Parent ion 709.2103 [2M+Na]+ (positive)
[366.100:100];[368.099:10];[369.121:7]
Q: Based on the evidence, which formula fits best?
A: C16H17N5O2S
Q: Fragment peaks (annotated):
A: 366.100 C16H17N5NaO2S+
Q: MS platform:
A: Bruker timsTOF Pro 2
Q: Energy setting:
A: 20 eV
Q: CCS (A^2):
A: 256.4
